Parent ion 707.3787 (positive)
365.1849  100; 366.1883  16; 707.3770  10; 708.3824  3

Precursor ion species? [2M+Na]+. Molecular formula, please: C20H26N2O3. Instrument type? Bruker timsTOF Pro 2. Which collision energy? 20 eV. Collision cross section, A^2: 265.4.
